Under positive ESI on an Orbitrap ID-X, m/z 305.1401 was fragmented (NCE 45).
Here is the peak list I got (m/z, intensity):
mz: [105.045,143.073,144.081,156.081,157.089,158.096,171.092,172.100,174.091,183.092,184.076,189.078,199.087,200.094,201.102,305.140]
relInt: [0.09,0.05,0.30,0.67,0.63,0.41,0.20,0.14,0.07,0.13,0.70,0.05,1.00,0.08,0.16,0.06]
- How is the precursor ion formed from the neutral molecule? [M+H]+
- Enter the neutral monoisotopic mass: 304.1324
- Possible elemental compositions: C15H25FOS2 (-0.9 ppm), C18H16N4O (+1.4 ppm), C15H17FN4O2 (-2.4 ppm), C9H22ClFN4O4 (+4.8 ppm); 18 CHNOPSFCl formulas within 5 ppm
- Molecular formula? C18H16N4O
- Note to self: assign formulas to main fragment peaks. 199.087 C12H11N2O+; 184.076 C12H10NO+; 156.081 C11H10N+
- Detected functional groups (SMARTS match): amide; benzene ring; pyridine
- 2D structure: n1c(C)c(C(=O)NN=Cc2cccnc2)cc2cc(C)ccc12
- Best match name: 2,6-dimethyl-N'-(3-pyridinylmethylene)-3-quinolinecarbohydrazide
